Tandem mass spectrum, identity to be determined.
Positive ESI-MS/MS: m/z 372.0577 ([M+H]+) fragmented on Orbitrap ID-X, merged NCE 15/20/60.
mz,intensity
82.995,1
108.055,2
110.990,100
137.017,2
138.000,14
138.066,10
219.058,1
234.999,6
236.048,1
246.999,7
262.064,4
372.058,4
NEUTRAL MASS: 371.0511
PRECURSOR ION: C16H14N5O2S2+
FRAGMENTS: 246.999 C11H7N2OS2+; 138.066 C6H8N3O+; 138.000 C6H4NOS+
FORMULA: C16H13N5O2S2
RDBE: 13
SMILES: Cn1nccc1C(=O)NCc1ccc(-c2nc(-c3cccs3)no2)s1
NAME: 1-METHYL-N-({5-[3-(THIOPHEN-2-YL)-1,2,4-OXADIAZOL-5-YL]THIOPHEN-2-YL}METHYL)-1H-PYRAZOLE-5-CARBOXAMIDE
